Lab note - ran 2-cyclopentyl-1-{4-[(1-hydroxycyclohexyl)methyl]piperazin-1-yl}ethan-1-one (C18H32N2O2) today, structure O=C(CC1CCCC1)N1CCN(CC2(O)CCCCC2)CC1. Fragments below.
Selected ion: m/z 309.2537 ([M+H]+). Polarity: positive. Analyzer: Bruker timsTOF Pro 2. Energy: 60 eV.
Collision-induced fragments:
83.086 (846), 93.071 (588), 95.086 (999), 110.097 (552), 112.076 (551), 138.128 (706), 180.139 (541), 181.171 (504)
